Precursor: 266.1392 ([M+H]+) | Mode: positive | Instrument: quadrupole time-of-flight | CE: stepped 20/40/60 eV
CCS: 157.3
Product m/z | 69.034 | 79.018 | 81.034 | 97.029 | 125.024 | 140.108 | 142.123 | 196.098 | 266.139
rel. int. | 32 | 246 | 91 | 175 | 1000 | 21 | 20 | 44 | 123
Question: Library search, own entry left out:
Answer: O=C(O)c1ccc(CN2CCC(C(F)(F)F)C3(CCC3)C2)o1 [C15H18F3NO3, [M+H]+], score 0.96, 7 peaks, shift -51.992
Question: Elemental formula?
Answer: C14H19NO4
Question: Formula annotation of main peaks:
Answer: 125.024 C6H5O3+, 97.029 C5H5O2+, 79.018 C5H3O+
Question: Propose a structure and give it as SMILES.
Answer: O=C(O)c1ccc(CN(CC2CCOC2)C2CC2)o1
